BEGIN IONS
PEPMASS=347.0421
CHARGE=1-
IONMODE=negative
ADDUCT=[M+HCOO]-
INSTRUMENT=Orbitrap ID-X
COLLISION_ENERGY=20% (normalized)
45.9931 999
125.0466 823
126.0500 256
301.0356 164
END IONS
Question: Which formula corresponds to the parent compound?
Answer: C8H7F5N4O3
Question: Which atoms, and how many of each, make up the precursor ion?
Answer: C9H8F5N4O5-
Question: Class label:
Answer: Organic nitro compounds
Question: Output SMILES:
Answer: C(F)(F)(CNC(=O)Cn1ccnc1[N+](=O)[O-])C(F)(F)F
Question: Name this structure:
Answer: EF-5
